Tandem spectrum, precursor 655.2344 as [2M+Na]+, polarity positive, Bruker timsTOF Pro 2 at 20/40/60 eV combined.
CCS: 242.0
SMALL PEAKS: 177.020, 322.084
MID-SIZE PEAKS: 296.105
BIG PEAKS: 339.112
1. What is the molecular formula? C17H17FN2O3
2. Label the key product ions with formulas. 339.112 C17H17FN2NaO3+
